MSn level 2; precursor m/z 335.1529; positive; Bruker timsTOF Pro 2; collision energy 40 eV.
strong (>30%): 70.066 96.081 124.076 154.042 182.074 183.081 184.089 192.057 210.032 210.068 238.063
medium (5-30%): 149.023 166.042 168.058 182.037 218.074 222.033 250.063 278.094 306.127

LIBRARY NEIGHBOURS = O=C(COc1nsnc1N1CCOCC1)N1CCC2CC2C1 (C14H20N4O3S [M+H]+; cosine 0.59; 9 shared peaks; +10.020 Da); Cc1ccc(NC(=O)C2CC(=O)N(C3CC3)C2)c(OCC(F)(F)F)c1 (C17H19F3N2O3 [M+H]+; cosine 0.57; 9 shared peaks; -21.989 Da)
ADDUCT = [M+H]+
FORMULA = C18H23ClN2O2
FRAGMENTS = 238.063 C12H13ClNO2+, 210.068 C11H13ClNO+, 192.057 C11H11ClN+, 182.074 C10H13ClN+, 70.066 C4H8N+
RDBE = 8
SMILES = CCc1ccc(Cl)c(CC)c1NC(=O)C1CC(=O)N(C2CC2)C1
NAME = N-(3-chloro-2,6-diethylphenyl)-1-cyclopropyl-5-oxopyrrolidine-3-carboxamide
